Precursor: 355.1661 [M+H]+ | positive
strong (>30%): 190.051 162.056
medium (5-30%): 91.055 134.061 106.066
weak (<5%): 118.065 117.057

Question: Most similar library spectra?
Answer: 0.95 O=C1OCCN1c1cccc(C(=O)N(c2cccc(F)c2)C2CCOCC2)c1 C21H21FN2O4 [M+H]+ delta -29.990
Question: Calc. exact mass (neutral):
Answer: 354.1580
Question: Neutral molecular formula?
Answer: C20H22N2O4
Question: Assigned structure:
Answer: CC(C)(C)c1ccc(O)c(NC(=O)c2cccc(N3CCOC3=O)c2)c1
Question: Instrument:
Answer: Bruker timsTOF Pro 2
Question: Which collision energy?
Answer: 40 eV
Question: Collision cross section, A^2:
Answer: 191.4
